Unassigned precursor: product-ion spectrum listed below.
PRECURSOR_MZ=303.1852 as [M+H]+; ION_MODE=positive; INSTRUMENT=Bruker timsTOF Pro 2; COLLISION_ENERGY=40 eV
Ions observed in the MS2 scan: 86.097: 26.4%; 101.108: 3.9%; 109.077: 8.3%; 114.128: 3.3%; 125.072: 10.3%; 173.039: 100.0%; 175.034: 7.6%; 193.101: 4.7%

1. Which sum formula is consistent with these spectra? C13H26N4O2S
2. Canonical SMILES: c1(C)c(S(=O)(=O)NCCCN(CC)CC)c(C)nn1C
